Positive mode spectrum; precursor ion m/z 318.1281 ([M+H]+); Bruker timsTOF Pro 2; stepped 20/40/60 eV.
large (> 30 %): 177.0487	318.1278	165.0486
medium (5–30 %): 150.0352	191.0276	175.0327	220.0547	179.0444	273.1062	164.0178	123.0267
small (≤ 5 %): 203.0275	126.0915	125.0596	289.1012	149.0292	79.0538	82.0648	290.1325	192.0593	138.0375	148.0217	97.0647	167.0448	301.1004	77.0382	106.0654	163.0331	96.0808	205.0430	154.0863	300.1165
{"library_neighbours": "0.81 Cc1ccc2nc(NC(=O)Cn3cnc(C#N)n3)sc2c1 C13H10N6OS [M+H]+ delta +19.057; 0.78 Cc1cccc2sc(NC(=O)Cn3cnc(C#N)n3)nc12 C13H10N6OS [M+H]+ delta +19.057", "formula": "C16H19N3O2S", "fragments": "273.1062 C15H17N2OS+, 220.0547 C10H10N3OS+, 203.0275 C10H7N2OS+, 191.0276 C9H7N2OS+, 177.0487 C9H9N2S+, 175.0327 C9H7N2S+, 165.0486 C8H9N2S+, 126.0915 C7H12NO+", "smiles": "Cc1ccc2nc(NC(=O)C3NCC34CCOCC4)sc2c1"}
